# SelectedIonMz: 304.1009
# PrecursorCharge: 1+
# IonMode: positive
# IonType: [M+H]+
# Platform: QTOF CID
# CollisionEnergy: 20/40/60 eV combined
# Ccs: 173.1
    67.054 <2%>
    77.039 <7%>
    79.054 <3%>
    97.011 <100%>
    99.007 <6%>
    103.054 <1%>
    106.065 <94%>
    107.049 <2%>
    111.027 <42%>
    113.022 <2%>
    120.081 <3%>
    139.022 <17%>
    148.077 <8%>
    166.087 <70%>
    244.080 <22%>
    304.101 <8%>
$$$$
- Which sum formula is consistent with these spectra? C16H17NO3S
- Which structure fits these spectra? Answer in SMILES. O=C(O)CCc1ccc(NC(=O)CCc2ccsc2)cc1
